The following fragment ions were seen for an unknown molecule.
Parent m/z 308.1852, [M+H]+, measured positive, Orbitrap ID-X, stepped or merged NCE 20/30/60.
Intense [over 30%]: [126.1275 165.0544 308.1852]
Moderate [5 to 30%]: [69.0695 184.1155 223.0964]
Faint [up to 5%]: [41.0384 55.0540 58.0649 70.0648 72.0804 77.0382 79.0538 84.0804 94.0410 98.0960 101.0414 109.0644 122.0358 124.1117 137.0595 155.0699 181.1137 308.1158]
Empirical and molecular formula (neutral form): C17H25NO4
Structure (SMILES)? COc1ccc(C(=O)OC(C)CN2CCCCC2)cc1OC
